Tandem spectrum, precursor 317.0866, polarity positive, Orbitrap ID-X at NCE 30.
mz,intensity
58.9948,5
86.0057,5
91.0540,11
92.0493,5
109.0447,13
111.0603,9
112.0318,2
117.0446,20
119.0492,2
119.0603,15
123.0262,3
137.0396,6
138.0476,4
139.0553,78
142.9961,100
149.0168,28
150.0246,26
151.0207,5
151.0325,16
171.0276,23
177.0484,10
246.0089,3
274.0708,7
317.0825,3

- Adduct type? [M+H]+
- Possible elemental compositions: C15H13FN4OS (-0.3 ppm), C9H21ClN4O2S2 (-0.4 ppm), C7H15ClF2N8S (-1.2 ppm), C14H20O4S2 (-3.1 ppm); 34 CHNOPSFCl formulas within 5 ppm
- Identify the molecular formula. C15H13FN4OS
- Formula, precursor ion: C15H14FN4OS+
- List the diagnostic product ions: 109.0447 = fluorobenzyl
- Functional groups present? thioether, benzene ring, aryl fluoride
- Structure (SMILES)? Fc1ccccc1OCCSc1nnnn1-c1ccccc1
